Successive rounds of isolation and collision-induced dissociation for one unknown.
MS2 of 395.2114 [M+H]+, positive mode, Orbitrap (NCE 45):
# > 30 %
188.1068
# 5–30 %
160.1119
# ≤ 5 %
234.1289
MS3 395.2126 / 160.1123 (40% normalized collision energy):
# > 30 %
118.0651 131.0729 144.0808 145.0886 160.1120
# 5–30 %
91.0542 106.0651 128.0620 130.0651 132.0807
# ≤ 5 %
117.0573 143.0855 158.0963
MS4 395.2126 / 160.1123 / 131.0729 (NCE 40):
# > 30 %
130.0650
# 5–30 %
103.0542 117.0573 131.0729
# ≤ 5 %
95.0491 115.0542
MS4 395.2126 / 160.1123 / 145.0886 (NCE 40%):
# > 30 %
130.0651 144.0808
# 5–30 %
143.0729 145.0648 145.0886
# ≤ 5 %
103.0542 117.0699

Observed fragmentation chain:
C24H28FN2O2+, minus C13H14FNO2 gives C11H14N+, minus C2H5 gives C9H9N+
C24H28FN2O2+, minus C13H14FNO2 gives C11H14N+, minus CH3 gives C10H11N+
1. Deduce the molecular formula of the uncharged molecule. C24H27FN2O2
2. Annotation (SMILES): CC1(C)C(=O)N(CCN2CCC(C(=O)c3ccc(F)cc3)CC2)c2ccccc21
